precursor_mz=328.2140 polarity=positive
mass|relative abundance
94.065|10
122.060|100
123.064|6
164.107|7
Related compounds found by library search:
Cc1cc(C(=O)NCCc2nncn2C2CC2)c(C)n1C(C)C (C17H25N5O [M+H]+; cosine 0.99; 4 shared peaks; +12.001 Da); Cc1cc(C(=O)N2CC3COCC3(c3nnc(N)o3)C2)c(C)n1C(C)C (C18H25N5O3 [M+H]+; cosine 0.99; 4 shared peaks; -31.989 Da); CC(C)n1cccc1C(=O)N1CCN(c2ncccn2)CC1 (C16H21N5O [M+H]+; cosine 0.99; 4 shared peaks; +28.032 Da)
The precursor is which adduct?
[M+H]+
Candidate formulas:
C18H25N5O (+2.5 ppm), C16H30N3O2P (-2.6 ppm), C15H31F2NO2S (+7.2 ppm), C15H29N5OS (-7.8 ppm); 17 CHNOPSFCl formulas within 10 ppm
Best-fit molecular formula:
C18H25N5O
Total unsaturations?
9
In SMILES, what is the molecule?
Cc1cc(C(=O)N2CCCC2c2ccc(N)nn2)c(C)n1C(C)C
Instrument:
Bruker timsTOF Pro 2
Collision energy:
60 eV
Collision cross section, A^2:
185.1
